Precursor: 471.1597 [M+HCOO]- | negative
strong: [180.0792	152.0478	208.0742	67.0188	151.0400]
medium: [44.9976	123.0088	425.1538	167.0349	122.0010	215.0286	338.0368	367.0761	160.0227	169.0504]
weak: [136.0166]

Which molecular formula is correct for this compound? C23H26N2O4S
Identify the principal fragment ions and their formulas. 425.1538 C23H25N2O4S-; 208.0742 C11H12O4-; 180.0792 C10H12O3-
Enter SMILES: CCOc1cc(C(=O)NCc2cncc(-c3ccsc3)c2)cc(OCC)c1OCC
Instrument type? Orbitrap ID-X, MSn scans merged into one pseudo-MS2
Collision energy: NCE 15/20/40/60 merged
